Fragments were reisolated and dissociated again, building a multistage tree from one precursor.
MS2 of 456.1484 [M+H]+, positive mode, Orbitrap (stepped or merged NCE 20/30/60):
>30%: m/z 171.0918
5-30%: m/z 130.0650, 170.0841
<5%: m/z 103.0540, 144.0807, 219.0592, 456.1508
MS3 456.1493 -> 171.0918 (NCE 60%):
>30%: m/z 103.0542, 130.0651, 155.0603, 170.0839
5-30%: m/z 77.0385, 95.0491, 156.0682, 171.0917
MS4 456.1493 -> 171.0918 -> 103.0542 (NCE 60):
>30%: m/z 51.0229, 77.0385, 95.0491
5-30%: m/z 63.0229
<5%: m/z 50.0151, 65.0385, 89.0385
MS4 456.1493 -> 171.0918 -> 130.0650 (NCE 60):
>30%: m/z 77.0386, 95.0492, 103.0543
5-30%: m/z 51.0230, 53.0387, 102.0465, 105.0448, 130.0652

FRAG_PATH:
C25H22N5O2S+ -(C14H11N3O2S)-> C11H11N2+ -(C2H3N)-> C9H8N+
- Composition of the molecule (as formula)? C25H21N5O2S
- Give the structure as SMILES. Cn1ccnc1C(NC(=O)c1cnc2sc(Cc3ccccc3)cn2c1=O)c1ccccc1
